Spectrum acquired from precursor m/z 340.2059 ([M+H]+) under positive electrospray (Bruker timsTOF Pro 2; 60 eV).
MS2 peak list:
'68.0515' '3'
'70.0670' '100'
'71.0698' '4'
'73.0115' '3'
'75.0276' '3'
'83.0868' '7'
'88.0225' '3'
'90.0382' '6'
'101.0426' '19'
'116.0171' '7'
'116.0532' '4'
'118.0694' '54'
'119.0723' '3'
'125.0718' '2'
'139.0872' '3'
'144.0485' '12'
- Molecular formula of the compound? C17H29N3O2S
- Which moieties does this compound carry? amide; urea; thioether; pyrrolidine
- Please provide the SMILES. O=C(C1CCCN1C(=O)NC1CCCCC1)N1CCCSCC1
